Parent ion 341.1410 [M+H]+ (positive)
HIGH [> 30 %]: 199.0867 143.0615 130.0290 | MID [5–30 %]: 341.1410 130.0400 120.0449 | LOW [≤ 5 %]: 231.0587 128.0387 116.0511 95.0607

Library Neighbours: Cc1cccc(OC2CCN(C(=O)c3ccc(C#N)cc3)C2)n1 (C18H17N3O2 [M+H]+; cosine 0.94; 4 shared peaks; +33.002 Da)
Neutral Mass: 340.1336
Formula: C18H17FN4O2
Fragments: 199.0867 C12H11N2O+; 143.0615 C6H8FN2O+; 130.0290 C8H4NO+; 120.0449 C7H6NO+; 95.0607 C5H7N2+
Smiles: CCc1ncnc(OC2CCN(C(=O)c3cccc(C#N)c3)C2)c1F
Instrument: Orbitrap ID-X
Collision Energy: stepped or merged NCE 15/20/60
